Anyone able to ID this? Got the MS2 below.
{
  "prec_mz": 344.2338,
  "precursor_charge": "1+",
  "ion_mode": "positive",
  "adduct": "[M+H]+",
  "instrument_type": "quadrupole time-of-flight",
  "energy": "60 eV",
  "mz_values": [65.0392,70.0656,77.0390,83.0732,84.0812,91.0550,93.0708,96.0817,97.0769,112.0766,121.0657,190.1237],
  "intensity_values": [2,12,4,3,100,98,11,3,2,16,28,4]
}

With [M+H]+ as the ion type, we get M = 344.2338 - 1.0073 = 343.2265.
Only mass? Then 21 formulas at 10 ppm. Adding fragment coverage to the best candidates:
C20H29N3O2 +1.6 ppm, 100%
C17H30FN3O3 -1.7 ppm, 100%
C13H26FN9O +6.1 ppm, 100%
C17H33N3O2S -8.2 ppm, 99%
Result: C20H29N3O2 (+1.6 ppm, RDBE 8). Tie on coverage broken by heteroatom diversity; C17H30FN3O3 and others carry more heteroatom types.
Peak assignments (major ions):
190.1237 C12H16NO+, loss of C8H14N2O
121.0657 C8H9O+, loss of C12H21N3O
112.0766 C6H10NO+, loss of C14H20N2O
96.0817 C6H10N+, loss of C14H20N2O2
93.0708 C7H9+, loss of C13H21N3O2
91.0550 C7H7+, loss of C13H23N3O2; benzyl/tropylium
84.0812 C5H10N+, loss of C15H20N2O2
77.0390 C6H5+, loss of C14H25N3O2; phenyl
70.0656 C4H8N+, loss of C16H22N2O2; pyrrolinium (proline/pyrrolidine immonium)
The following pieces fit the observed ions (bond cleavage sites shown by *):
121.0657 *COc1ccccc1C*
112.0766 *CC(=O)N1CCCC1
93.0708 *Cc1ccccc1*
91.0550 *Cc1ccccc1*
Conclusion: 2-[2-({octahydropyrrolo[1,2-a]pyrazin-2-yl}methyl)phenoxy]-1-(pyrrolidin-1-yl)ethan-1-one, C20H29N3O2, O=C(COc1ccccc1CN1CCN2CCCC2C1)N1CCCC1.
